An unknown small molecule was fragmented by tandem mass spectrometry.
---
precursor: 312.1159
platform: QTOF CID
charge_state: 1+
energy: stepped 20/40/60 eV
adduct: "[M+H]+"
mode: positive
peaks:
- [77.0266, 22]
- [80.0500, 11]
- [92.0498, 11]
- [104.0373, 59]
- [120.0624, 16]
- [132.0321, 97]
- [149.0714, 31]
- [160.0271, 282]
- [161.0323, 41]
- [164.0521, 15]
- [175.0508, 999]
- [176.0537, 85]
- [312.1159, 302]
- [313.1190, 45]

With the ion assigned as [M+H]+, the free molecule has mass 312.1159 - 1.0073 = 311.1086.
Formula: C14H15F2N3O3, +1.5 ppm, RDBE 8 (one of 38 candidates at 10 ppm).
Breaking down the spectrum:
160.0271 C8H4N2O2+, loss of C6H12F2NO
149.0714 C8H9N2O+, loss of C6H7F2NO2
132.0321 C7H4N2O+, loss of C7H12F2NO2
104.0373 C6H4N2+, loss of C8H12F2NO3
Everything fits OC1CN(C(=O)c2cnn3cccc(OC)c23)CC(F)(F)C1, a C14H15F2N3O3 molecule.
